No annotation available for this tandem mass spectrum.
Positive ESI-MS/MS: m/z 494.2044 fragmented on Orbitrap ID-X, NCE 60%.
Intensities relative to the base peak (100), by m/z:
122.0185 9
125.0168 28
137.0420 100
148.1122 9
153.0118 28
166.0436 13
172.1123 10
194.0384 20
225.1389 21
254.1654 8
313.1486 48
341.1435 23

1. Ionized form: [M+H]+
2. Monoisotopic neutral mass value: 493.1970
3. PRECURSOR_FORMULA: C26H32N5OS2+
4. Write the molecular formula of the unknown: C26H31N5OS2
5. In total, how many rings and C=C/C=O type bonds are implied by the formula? 14
6. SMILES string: c1cc(C)c(N2CCN(c3ccnc(SCC(=O)NCc4ccc(SC)cc4)n3)CC2)cc1C
